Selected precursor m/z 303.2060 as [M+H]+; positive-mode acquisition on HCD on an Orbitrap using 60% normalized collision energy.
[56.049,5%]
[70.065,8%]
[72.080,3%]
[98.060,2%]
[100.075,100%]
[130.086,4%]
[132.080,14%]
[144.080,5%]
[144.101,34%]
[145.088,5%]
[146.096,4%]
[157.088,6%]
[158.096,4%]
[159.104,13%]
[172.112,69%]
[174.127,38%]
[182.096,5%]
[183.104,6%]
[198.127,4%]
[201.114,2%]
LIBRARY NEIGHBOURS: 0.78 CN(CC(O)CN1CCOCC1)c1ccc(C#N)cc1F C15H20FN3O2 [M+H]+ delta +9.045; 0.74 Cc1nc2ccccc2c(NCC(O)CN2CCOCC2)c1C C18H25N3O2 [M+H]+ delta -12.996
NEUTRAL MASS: 302.1994
CANDIDATE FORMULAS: C13H27ClN6 (+0.5 ppm), C13H26F4N2O (+2.0 ppm), C18H26N2O2 (-2.3 ppm), C11H23FN8O (+2.8 ppm), C11H26N8S (-4.6 ppm); 6 CHNOPSFCl formulas within 5 ppm
FORMULA: C18H26N2O2
FRAGMENTS: 174.127 C12H16N+; 172.112 C12H14N+; 100.075 C5H10NO+
GROUPS: alcohol; tertiary amine; benzene ring; indole; morpholine
SMILES: c12ccc(C)cc1c(C)c(C)n2CC(O)CN1CCOCC1
NAME: 1-(4-morpholinyl)-3-(2,3,5-trimethyl-1H-indol-1-yl)-2-propanol
